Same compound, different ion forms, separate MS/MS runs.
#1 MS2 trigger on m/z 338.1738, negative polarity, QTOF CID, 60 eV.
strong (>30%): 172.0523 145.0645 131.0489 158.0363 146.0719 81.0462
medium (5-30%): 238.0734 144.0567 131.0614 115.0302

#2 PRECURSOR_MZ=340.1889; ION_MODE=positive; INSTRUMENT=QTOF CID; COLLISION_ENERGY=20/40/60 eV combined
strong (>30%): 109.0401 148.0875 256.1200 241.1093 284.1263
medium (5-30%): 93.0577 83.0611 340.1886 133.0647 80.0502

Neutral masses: 339.1811 from 338.1738 as [M-H]-, 339.1816 from 340.1889 as [M+H]+.
Proposed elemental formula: C17H21N7O. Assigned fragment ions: from the [M-H]- precursor, 146.0719 C8H8N3-; 144.0567 C8H6N3-; 131.0614 C8H7N2-; 81.0462 C4H5N2-. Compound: 1-tert-butyl-3-methyl-N-[3-(5-methyl-1H-1,2,3,4-tetrazol-1-yl)phenyl]-1H-pyrazole-4-carboxamide. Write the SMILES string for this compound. n1nnc(C)n1-c1cccc(NC(=O)c2cn(C(C)(C)C)nc2C)c1.
